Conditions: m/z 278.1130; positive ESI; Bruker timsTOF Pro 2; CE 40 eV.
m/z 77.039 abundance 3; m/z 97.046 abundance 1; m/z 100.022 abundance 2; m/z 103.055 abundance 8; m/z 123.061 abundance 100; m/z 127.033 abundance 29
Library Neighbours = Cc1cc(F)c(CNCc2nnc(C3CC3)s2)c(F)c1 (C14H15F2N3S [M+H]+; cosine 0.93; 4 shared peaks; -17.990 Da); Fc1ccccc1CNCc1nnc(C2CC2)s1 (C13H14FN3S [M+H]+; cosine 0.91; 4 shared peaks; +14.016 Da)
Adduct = [M+H]+
Formula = C14H16FN3S
Smiles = Cc1ccc(CNCc2nnc(C3CC3)s2)cc1F
